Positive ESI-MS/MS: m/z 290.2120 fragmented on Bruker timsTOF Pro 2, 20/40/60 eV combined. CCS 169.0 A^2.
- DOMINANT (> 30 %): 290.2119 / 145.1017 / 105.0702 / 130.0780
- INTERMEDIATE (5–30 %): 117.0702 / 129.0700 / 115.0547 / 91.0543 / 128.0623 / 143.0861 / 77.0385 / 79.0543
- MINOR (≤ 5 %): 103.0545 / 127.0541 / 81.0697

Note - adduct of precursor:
[M+H]+
Mass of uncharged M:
289.2042
What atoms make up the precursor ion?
C18H28NO2+
Top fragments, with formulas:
145.1017 C11H13+; 130.0780 C10H10+; 105.0702 C8H9+
The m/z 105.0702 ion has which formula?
C8H9+
Neutral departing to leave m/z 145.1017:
C7H15NO2
Which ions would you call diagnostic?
91.0543 = benzyl/tropylium; 77.0385 = phenyl
Best-fit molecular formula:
C18H27NO2
IHD?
6
Structural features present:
alcohol, secondary amine, benzene ring
Proposed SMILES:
Cc1cccc(C2CC(NCC3(CCO)CCOC3)C2)c1
